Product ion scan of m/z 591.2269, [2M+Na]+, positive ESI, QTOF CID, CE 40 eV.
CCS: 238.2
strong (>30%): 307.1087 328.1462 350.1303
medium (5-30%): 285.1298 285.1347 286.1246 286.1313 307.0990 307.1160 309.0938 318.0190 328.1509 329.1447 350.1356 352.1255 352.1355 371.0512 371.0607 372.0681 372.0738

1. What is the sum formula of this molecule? C13H20N2O3S
2. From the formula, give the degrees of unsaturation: 5
